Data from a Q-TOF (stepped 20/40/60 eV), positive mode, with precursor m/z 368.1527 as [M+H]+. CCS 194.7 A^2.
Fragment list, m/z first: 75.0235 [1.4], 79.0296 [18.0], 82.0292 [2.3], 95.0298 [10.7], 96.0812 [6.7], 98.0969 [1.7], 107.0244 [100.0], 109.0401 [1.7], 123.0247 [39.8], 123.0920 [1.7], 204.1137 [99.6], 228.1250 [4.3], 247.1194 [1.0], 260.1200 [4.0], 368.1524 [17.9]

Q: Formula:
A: C19H18FN5O2
Q: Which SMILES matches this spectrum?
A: O=C(c1cncnc1)N1CCCCCC1c1noc(-c2ccc(F)cc2)n1
